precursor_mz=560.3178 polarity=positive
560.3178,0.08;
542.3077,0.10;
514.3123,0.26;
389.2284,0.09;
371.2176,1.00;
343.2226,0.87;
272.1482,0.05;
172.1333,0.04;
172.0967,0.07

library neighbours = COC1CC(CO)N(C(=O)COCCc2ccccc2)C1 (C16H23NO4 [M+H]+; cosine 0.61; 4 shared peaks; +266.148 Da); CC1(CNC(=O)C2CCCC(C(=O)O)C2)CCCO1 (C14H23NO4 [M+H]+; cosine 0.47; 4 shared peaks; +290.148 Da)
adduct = [M+H]+
candidate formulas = C22H41F4N7O5 (0.0 ppm), C26H45N3O10 (+0.1 ppm), C25H46ClF4N5S (+1.2 ppm), C35H45NO3S (-2.7 ppm), C26H54ClNO5S2 (-4.8 ppm); 105 CHNOPSFCl formulas within 5 ppm
formula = C26H45N3O10
fragments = 514.3123 C25H44N3O8+, 371.2176 C18H31N2O6+, 343.2226 C17H31N2O5+
neutral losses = CH2O2 (formic acid (or H2O + CO)) to 514.3123
smiles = CC(O)C(=O)NC(C(=O)OC(C(=O)NC(C(=O)OC(C)C(=O)NC(C(=O)O)C(C)C)C(C)C)C(C)C)C(C)C
instrument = Orbitrap ID-X
collision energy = 15% (normalized)
